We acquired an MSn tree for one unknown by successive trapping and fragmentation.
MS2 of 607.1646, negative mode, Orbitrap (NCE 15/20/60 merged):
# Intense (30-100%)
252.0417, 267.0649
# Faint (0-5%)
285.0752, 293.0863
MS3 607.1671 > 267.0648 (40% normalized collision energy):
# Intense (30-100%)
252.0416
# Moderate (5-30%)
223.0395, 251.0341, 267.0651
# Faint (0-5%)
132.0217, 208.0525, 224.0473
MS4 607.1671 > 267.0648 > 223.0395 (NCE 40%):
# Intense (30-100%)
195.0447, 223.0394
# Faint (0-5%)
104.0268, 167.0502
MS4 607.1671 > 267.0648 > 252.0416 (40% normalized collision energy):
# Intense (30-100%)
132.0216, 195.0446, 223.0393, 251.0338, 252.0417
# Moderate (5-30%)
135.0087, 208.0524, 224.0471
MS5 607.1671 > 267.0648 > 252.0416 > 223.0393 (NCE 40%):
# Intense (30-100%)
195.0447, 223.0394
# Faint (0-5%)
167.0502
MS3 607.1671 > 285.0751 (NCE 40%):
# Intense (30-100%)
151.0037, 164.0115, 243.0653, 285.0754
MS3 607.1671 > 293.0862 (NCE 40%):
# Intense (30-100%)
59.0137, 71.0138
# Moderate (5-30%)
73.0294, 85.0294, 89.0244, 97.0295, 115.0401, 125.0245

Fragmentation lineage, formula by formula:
C28H31O15- -(C12H20O11)-> C16H11O4- -(C2H4O)-> C14H7O3-
C28H31O15- -(C12H20O11)-> C16H11O4- -(CH3)-> C15H8O4- -(CHO)-> C14H7O3-
C28H31O15- -(C17H14O6)-> C11H17O9-
Q: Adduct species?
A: [M+HCOO]-
Q: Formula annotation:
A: C27H30O13
Q: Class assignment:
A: Phenylpropanoids and polyketides > Isoflavonoids > Isoflavonoid O-glycosides
Q: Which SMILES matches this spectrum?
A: COc1ccc(-c2coc3cc(OC4OC(CO)C(O)C(O)C4OC4OCC(O)(CO)C4O)ccc3c2=O)cc1
Q: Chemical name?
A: Glycyroside
